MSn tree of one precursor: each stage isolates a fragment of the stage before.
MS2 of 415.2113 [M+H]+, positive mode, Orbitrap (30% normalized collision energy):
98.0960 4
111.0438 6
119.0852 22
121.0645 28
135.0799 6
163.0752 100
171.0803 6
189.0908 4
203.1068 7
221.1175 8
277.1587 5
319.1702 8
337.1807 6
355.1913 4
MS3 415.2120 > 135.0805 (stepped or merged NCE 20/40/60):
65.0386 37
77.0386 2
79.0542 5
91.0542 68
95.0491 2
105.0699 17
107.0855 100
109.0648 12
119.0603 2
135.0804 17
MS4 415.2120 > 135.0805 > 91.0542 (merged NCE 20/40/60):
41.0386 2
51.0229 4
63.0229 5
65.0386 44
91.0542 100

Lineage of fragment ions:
C24H31O6+ -(C15H20O5)-> C9H11O+ -(C2H4O)-> C7H7+
FORMULA: C24H30O6
CLASS: Lipids and lipid-like molecules > Steroids and steroid derivatives > Steroid lactones
NAME: Eplerenone
SMILES: COC(=O)C1CC2=CC(=O)CCC2(C)C23OC2CC2(C)C(CCC24CCC(=O)O4)C13
